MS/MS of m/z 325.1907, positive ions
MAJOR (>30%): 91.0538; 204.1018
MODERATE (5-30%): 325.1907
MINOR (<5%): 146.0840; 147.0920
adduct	[M+H]+
neutral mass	324.1838
formula	C20H24N2O2
smiles	CN(Cc1ccccc1)C(=O)CCC(=O)N(C)Cc1ccccc1
name	N,N'-dibenzyl-N,N'-dimethylbutanediamide
instrument	Orbitrap ID-X
collision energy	stepped or merged NCE 15/20/45/60
